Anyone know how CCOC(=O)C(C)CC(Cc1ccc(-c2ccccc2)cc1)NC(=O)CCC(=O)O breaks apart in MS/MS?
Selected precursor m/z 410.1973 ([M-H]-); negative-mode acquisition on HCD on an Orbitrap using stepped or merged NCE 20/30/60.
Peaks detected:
masses: [99.0083,167.0859,98.0243,410.1965,264.1387,392.1858,55.0184,41.9981,72.0449,70.0293,116.0349,145.0502]
heights: [100,57,35,15,9,7,5,5,4,3,3,2]
ion: ["C4H3O3-","C13H11-","C4H4NO2-","C24H28NO5-","C18H18NO-","C24H26NO4-","C3H3O-","CNO-","C3H6NO-","C3H4NO-","C4H6NO3-",null]
